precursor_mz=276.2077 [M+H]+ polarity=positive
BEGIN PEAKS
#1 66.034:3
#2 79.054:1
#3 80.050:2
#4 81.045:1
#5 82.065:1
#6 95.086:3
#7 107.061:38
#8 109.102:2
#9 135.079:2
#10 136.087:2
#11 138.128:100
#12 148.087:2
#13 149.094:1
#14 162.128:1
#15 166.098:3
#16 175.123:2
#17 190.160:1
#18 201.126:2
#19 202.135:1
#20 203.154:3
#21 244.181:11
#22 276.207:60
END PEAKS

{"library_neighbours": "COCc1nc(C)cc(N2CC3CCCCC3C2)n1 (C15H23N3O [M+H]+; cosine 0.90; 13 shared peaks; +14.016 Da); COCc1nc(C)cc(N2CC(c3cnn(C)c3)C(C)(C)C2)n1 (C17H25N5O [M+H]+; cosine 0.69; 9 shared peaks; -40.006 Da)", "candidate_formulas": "C16H25N3O (+2.4 ppm), C14H30NO2P (-3.6 ppm), C9H22FN9 (+8.0 ppm), C13H29N3OS (-9.8 ppm); 6 CHNOPSFCl formulas within 10 ppm", "formula": "C16H25N3O", "fragments": "244.181 C15H22N3+, 138.128 C9H16N+, 107.061 C6H7N2+", "neutral_losses": "CH4O (methanol) to 244.181", "rdbe": "6", "smiles": "COCc1nc(C)cc(N2CCC3(CCCCC3)C2)n1", "instrument": "Bruker timsTOF Pro 2", "collision_energy": "40 eV", "ccs": "171.8"}
